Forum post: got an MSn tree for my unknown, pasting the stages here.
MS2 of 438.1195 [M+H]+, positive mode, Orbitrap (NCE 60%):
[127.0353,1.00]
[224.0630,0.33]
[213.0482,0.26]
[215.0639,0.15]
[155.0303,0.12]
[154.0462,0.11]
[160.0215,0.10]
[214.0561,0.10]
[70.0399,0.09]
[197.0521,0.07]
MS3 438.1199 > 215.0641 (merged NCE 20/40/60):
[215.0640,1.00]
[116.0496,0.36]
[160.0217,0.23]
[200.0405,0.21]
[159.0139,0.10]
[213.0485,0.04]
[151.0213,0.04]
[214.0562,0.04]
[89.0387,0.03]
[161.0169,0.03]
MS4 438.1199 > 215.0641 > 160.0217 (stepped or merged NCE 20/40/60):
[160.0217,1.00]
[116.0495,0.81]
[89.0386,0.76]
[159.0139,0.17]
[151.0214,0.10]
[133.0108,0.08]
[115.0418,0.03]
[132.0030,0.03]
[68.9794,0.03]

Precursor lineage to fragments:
C22H18F2N5OS+ -(C10H7F2N3O)-> C12H11N2S+ -(C3H5N)-> C9H6NS+
formula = C22H17F2N5OS
smiles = CC(c1nc(-c2ccc(C#N)cc2)cs1)C(O)(Cn1cncn1)c1cc(F)ccc1F
name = Isavuconazole
